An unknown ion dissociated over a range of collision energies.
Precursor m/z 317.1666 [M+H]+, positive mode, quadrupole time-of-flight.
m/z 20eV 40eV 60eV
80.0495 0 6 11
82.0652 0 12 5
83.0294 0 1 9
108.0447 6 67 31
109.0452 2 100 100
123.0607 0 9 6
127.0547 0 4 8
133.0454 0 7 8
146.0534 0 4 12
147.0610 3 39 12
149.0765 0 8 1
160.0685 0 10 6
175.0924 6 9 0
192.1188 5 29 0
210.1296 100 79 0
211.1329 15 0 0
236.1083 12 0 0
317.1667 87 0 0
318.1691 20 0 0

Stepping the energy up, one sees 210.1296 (C12H17FNO+) lose its lead to 109.0452 (C7H6F+).
Which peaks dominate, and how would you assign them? 236.1083 C13H15FNO2+; 210.1296 C12H17FNO+; 192.1188 C12H15FN+; 147.0610 C10H8F+; 146.0534 C10H7F+; 109.0452 C7H6F+; 108.0447 C6H6NO+; 82.0652 C5H8N+
Provide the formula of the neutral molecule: C18H21FN2O2
Translate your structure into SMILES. C1CN(C(=O)c2[nH]ccc2C)CC1(CO)Cc1ccc(F)cc1
Record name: {3-[(4-fluorophenyl)methyl]-1-(3-methyl-1H-pyrrole-2-carbonyl)pyrrolidin-3-yl}methanol
